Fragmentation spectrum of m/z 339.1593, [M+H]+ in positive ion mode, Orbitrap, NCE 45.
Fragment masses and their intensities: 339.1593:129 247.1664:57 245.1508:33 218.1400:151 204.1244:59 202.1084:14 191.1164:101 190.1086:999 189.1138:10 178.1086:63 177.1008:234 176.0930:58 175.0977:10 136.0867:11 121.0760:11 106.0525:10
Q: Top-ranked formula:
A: C14H22N6O2S
Q: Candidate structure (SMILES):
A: CCS(=O)(=O)N1CCN(c2nnc(-c3cccn3C)n2C)CC1
